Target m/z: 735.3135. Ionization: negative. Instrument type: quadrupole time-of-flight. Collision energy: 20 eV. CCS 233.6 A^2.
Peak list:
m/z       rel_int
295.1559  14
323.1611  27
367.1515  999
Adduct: [2M-H]-
Neutral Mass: 368.1597
Formula: C18H20N6O3
Precursor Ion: C36H39N12O6-
Rdbe: 12
Smiles: Cn1nc(C(C)(C)C)cc1C(=O)Nc1cccc(-n2cc(C(=O)O)nn2)c1
